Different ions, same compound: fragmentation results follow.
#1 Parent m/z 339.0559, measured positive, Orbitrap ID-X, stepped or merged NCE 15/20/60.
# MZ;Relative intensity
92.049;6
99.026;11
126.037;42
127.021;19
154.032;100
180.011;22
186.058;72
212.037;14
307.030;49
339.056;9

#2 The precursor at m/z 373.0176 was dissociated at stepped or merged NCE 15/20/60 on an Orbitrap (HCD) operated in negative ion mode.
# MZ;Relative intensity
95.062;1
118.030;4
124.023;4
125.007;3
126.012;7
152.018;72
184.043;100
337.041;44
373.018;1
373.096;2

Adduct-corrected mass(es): 338.0486 from 339.0559 as [M+H]+; 338.0482 from 373.0176 as [M+Cl]-.
Q: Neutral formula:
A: C15H15ClN2O3S
Q: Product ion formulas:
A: from the [M+H]+ precursor, 307.030 C14H12ClN2O2S+, 186.058 C8H12NO2S+, 180.011 C8H6NO2S+, 154.032 C7H8NOS+, 126.037 C6H8NS+
Q: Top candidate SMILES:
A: COC(=O)c1c(NC(=O)Nc2cccc(Cl)c2)sc(C)c1C
